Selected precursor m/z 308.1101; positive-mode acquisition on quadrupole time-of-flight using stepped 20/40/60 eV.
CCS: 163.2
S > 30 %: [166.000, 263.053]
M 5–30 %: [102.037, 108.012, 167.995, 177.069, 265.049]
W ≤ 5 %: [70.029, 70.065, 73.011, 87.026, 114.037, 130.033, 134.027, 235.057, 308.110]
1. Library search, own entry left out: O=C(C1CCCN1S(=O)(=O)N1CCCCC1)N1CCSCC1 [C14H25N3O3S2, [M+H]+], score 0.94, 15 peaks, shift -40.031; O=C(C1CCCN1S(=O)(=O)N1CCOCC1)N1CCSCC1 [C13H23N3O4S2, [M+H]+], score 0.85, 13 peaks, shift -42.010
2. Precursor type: [M+H]+
3. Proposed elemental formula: C11H21N3O3S2
4. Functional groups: amide, sulfonamide, thioether, pyrrolidine
5. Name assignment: N,N-dimethyl-2-(thiomorpholine-4-carbonyl)pyrrolidine-1-sulfonamide
6. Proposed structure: CN(C)S(=O)(=O)N1CCCC1C(=O)N1CCSCC1
